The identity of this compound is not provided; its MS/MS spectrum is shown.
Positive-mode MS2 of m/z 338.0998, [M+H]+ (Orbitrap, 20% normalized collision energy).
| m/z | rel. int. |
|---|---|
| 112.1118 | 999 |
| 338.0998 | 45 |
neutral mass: 337.0919
precursor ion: C15H20N3O2S2+
fragments: 112.1118 C7H14N+
formula: C15H19N3O2S2
rdbe: 8
groups: ketone, tertiary amine, thioether, piperidine, thiophene
smiles: CC1CCN(Cc2nnc(SCC(=O)c3cccs3)o2)CC1
name: 2-({5-[(4-methyl-1-piperidinyl)methyl]-1,3,4-oxadiazol-2-yl}sulfanyl)-1-(2-thienyl)ethanone
